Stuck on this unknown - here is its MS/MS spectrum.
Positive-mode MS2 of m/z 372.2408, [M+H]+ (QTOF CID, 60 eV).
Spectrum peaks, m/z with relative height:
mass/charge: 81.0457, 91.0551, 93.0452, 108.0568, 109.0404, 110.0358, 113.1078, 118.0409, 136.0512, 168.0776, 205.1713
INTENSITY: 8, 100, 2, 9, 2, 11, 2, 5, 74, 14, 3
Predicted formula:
C20H29N5O2
Give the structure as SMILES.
COCCn1ccc(NC(=O)N2CCCN(Cc3ccccc3)CC2C)n1
